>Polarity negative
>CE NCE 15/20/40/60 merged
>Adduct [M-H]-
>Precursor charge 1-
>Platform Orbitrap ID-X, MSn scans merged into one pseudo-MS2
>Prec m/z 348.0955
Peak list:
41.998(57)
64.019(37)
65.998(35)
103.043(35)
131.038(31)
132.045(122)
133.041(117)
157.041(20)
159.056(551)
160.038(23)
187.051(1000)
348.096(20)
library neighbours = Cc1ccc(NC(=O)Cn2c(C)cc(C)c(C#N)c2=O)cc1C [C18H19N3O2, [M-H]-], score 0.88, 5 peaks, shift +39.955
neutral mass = 349.1038
formula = C17H14F3N3O2
fragments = 187.051 C10H7N2O2-; 159.056 C9H7N2O-; 132.045 C8H6NO-
groups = amide; nitrile; benzene ring; pyridine; trifluoromethyl
smiles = Cc1cc(C)n(CC(=O)Nc2ccccc2C(F)(F)F)c(=O)c1C#N
